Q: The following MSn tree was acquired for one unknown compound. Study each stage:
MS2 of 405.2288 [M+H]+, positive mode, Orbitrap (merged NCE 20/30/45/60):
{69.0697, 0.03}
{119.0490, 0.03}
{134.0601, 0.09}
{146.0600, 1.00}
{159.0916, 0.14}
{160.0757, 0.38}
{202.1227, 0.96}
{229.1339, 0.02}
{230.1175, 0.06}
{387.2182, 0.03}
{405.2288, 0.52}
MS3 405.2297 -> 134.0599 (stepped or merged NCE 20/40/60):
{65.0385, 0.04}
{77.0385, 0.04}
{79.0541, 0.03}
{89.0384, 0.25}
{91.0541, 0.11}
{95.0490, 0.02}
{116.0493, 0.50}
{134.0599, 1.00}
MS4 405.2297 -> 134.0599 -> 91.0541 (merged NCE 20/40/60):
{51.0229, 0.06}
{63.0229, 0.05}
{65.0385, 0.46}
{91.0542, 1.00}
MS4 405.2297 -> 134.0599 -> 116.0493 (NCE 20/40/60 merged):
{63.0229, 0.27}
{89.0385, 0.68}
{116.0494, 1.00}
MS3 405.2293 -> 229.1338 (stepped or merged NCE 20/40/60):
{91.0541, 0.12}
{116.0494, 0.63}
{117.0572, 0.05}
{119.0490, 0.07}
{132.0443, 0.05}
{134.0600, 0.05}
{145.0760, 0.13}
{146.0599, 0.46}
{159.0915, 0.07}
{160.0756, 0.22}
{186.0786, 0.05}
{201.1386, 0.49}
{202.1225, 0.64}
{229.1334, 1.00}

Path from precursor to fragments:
C24H29N4O2+ -(C16H21N3O)-> C8H8NO+ -(CHNO)-> C7H7+
C24H29N4O2+ -(C16H21N3O)-> C8H8NO+ -(H2O)-> C8H6N+
C24H29N4O2+ -(C10H12N2O)-> C14H17N2O+
Which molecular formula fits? C24H28N4O2. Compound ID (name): N-[3-(1H-benzimidazol-2-yl)propyl]-4-methyl-2-(1-oxo-1,3-dihydro-2H-isoindol-2-yl)pentanamide. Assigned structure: [nH]1c(CCCNC(=O)C(CC(C)C)N2Cc3ccccc3C2=O)nc2ccccc12.
